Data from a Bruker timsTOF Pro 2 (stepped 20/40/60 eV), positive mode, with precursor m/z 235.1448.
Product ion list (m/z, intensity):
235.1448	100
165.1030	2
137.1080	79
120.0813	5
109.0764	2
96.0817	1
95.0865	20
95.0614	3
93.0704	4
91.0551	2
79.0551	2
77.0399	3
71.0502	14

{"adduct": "[M+H-NH3]+", "formula": "C13H21N3O2", "smiles": "NC1(c2noc(C3CCCO3)n2)CCCCCC1", "name": "1-[5-(oxolan-2-yl)-1,2,4-oxadiazol-3-yl]cycloheptan-1-amine"}
